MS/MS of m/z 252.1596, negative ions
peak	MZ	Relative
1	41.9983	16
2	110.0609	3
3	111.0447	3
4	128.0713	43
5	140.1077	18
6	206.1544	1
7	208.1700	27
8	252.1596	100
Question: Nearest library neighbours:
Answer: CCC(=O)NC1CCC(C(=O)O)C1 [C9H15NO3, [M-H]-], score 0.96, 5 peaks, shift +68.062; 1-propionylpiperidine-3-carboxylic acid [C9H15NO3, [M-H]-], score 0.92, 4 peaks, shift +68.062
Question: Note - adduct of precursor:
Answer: [M-H]-
Question: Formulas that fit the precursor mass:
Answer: C9H24ClN5O (-0.2 ppm), C8H24N5O2P (+0.5 ppm), C14H23NO3 (-3.6 ppm); 5 CHNOPSFCl formulas within 5 ppm
Question: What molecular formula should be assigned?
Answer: C14H23NO3
Question: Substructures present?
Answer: carboxylic acid, amide
Question: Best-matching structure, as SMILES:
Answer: O=C(O)C1CCC(NC(=O)C2CCCCCC2)C1
Question: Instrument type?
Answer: Orbitrap ID-X, MSn scans merged into one pseudo-MS2
Question: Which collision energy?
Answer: NCE 20/40/45/60 merged
